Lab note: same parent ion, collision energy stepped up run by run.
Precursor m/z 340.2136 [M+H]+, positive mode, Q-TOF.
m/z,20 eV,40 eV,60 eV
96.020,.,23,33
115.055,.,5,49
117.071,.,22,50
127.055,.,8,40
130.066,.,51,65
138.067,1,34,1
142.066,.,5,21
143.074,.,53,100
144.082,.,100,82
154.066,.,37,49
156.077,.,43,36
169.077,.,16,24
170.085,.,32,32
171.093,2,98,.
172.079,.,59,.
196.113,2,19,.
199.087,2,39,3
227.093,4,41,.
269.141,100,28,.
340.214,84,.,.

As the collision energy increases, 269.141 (C15H17N4O+) gives way to 143.074 (C10H9N+) as the dominant ion.
{"fragments": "269.141 C15H17N4O+; 227.093 C12H11N4O+; 199.087 C12H11N2O+; 171.093 C11H11N2+; 170.085 C11H10N2+; 169.077 C11H9N2+; 154.066 C11H8N+; 144.082 C10H10N+", "formula": "C19H25N5O", "smiles": "CC(C)n1cc(C(=O)N2CCc3c(CN4CCCC4)cccc32)nn1"}
